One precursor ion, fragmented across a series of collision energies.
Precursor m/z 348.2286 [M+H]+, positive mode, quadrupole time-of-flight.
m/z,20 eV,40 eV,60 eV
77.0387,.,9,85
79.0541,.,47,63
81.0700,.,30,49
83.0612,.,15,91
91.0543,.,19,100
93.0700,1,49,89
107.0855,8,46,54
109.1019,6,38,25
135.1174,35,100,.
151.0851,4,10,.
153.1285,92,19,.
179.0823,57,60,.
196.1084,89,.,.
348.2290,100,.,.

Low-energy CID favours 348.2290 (C19H30N3O3+), whereas high-energy CID favours 91.0543 (C7H7+).
Formula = C19H29N3O3
Smiles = c1(CCCC(=O)NC2CCOC3(CCCCC3)C2)nc(C2CC2)no1
